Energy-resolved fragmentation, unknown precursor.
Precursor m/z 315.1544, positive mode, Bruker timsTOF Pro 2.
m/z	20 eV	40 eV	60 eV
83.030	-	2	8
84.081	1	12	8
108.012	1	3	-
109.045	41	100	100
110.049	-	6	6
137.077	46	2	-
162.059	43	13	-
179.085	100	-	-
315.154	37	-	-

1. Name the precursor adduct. [M+H]+
2. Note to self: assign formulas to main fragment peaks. 162.059 C6H12NO2S+, 137.077 C9H10F+, 109.045 C7H6F+, 84.081 C5H10N+
3. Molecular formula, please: C15H23FN2O2S
4. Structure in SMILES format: CCC(NCC1CCCN1S(C)(=O)=O)c1ccccc1F
